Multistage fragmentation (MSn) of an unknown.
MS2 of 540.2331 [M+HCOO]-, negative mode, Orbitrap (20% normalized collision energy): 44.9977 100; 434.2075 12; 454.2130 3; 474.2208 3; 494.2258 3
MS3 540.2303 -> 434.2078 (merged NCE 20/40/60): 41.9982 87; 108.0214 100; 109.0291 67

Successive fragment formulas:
C26H33F3N3O6- -(CH5F3O2)-> C25H28N3O4-
Question: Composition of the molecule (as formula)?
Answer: C25H32F3N3O4
Question: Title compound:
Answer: Silodosin
Question: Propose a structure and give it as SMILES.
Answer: CC(Cc1cc2c(c(C(N)=O)c1)N(CCCO)CC2)NCCOc1ccccc1OCC(F)(F)F
